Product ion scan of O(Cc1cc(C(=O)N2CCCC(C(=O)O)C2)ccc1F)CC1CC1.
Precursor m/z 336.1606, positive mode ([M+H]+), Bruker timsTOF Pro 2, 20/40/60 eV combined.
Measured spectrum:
>30%: 109.0450 [C7H6F+], 137.0402 [C8H6FO+], 207.0820 [C12H12FO2+]. 5-30%: 83.0293, 153.0349 [C8H6FO2+], 246.0928 [C14H13FNO2+], 264.1034 [C14H15FNO3+], 282.1138 [C14H17FNO4+], 318.1512 [C18H21FNO3+], 336.1610 [C18H23FNO4+]. <5%: 84.0809 [C5H10N+], 107.0294 [C7H4F+], 112.0759 [C6H10NO+].
